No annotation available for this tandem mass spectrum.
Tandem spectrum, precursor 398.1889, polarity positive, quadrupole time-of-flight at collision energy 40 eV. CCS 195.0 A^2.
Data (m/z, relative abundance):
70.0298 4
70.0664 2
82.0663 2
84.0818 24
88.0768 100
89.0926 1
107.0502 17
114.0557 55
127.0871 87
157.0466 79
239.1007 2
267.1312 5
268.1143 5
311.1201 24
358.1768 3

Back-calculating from [M+H]+, 398.1889 - 1.0073 yields a neutral mass of 397.1816 Da.
84 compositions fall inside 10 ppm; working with C19H25F2N3O4 (+0.8 ppm; RDBE 8).
MS2 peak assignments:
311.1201 C15H17F2N2O3+, loss of morpholine (C4H9NO)
268.1143 C14H16F2NO2+, loss of C5H10N2O2
157.0466 C8H7F2O+, loss of C11H19N3O3
127.0871 C6H11N2O+, loss of C13H15F2NO3
114.0557 C5H8NO2+, loss of C14H18F2N2O2
88.0768 C4H10NO+, loss of C15H16F2N2O3
84.0818 C5H10N+, loss of C14H16F2N2O4; tetrahydropyridinium (piperidine type)
Verdict: O=C(Cc1ccc(OC(F)F)cc1)N1CCC(NC(=O)N2CCOCC2)CC1 (formula C19H25F2N3O4).
